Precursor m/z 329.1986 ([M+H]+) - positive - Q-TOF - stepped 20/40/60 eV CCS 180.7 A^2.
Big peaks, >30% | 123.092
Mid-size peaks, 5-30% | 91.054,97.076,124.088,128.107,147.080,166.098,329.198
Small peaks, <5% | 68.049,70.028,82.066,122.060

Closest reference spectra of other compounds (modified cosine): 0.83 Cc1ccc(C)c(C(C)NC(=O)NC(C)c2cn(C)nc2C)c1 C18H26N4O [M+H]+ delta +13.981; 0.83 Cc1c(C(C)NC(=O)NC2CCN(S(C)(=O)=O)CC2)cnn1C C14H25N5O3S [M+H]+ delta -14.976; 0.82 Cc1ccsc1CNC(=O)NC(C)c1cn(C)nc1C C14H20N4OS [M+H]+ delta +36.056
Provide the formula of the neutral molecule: C18H24N4O2
Major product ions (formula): 166.098 C8H12N3O+, 147.080 C10H11O+, 124.088 C6H10N3+, 123.092 C7H11N2+, 97.076 C5H9N2+, 91.054 C7H7+
Notable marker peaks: 91.054 = benzyl/tropylium
Compound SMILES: C=CCOc1ccccc1CNC(=O)NC(C)c1cn(C)nc1C
